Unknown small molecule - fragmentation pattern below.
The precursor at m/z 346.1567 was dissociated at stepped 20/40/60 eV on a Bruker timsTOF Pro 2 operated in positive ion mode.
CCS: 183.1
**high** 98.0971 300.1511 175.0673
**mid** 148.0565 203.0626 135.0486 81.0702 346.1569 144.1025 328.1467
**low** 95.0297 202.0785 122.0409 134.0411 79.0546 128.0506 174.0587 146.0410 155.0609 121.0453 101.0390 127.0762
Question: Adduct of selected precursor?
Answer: [M+H]+
Question: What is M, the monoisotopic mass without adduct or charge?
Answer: 345.1489
Question: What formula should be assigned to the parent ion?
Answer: C18H21FN3O3+
Question: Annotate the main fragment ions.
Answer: 300.1511 C17H19FN3O+, 203.0626 C11H8FN2O+, 175.0673 C10H8FN2+, 98.0971 C6H12N+, 81.0702 C6H9+
Question: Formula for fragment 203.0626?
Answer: C11H8FN2O+
Question: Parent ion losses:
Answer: CH2O2 (formic acid (or H2O + CO)) to 300.1511
Question: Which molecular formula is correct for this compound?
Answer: C18H20FN3O3
Question: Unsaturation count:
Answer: 10
Question: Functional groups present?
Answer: carboxylic acid, amide, benzene ring, pyrazole, aryl fluoride
Question: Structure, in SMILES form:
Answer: O=C(Cc1ccn(-c2ccc(F)cc2)n1)NC1(C(=O)O)CCCCC1
